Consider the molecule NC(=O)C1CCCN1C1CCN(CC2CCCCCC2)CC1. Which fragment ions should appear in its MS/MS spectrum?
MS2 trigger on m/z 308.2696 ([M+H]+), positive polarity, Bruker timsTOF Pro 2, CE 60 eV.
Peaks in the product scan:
    98.0969  1.000 C6H12N+
    70.0658  0.082 C4H8N+
    96.0812  0.068 C6H10N+
    84.0814  0.052 C5H10N+
    69.0705  0.034 C5H9+
    194.1906  0.028 C13H24N+
Ion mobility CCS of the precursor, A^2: 172.8
